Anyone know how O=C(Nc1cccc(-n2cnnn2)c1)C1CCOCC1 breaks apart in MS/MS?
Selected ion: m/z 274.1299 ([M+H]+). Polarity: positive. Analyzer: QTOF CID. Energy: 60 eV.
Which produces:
{"mz": [80.0496,90.0342,105.0445,107.0605,117.0451,132.0559,133.0640,134.0712], "ab": [0.53,0.53,1.00,0.47,0.71,0.62,0.27,0.51]}
